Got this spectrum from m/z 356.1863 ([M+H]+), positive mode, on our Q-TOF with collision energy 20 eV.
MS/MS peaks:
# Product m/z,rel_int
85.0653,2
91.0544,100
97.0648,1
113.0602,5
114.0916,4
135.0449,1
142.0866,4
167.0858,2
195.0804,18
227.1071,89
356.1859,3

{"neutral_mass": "355.1784", "precursor_ion": "C21H26NO4+", "fragments": "227.1071 C15H15O2+, 195.0804 C14H11O+, 91.0544 C7H7+", "diagnostic_ions": "91.0544 = benzyl/tropylium", "formula": "C21H25NO4", "rdbe": "10", "groups": "amide; methoxy; benzene ring", "smiles": "C1CC(C(=O)NCc2ccc(OCc3ccccc3)c(OC)c2)CCO1"}
